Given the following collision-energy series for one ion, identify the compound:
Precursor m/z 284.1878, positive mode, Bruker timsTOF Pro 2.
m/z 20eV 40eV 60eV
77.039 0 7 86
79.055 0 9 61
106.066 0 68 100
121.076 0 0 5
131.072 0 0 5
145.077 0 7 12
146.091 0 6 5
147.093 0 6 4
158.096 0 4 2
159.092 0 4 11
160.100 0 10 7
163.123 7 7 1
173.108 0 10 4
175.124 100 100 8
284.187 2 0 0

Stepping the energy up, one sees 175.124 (C11H15N2+) lose its lead to 106.066 (C7H8N+).
Q: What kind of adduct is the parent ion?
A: [M+H]+
Q: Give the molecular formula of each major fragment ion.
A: 175.124 C11H15N2+, 159.092 C10H11N2+, 145.077 C9H9N2+, 106.066 C7H8N+, 77.039 C6H5+
Q: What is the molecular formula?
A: C16H21N5
Q: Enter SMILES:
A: c1cc(CNc2nccc(C)n2)c(N2CCCC2)nc1C
